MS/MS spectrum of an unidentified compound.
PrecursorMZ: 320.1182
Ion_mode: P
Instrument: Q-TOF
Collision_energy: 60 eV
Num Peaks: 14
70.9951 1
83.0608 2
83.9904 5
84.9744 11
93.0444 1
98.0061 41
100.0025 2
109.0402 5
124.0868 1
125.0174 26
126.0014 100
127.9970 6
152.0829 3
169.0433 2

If [M+H]+ is correct, the neutral compound is 320.1182 - 1.0073 = 319.1109 Da.
Q: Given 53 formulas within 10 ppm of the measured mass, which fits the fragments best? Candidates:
C11H18FN5O3S -1.6 ppm, 100%
C14H17N5O2S +2.0 ppm, 97%
C12H22N3O3PS -3.2 ppm, 97%
C9H18ClN9S +4.6 ppm, 96%
Fragment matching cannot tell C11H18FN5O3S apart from C14H17N5O2S; the correct formula is C14H17N5O2S (+2.0 ppm, RDBE 9).
My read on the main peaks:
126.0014 C5H4NOS+, loss of C9H14N4O
125.0174 C5H5N2S+, loss of C9H13N3O2
109.0402 C5H5N2O+, loss of C9H13N3OS
98.0061 C4H4NS+, loss of C10H14N4O2
83.9904 C3H2NS+, loss of C11H16N4O2
Identification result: 4-methoxy-2-[4-(2-methyl-1,3-thiazole-4-carbonyl)piperazin-1-yl]pyrimidine (C14H17N5O2S) with SMILES COc1ccnc(N2CCN(C(=O)c3csc(C)n3)CC2)n1.
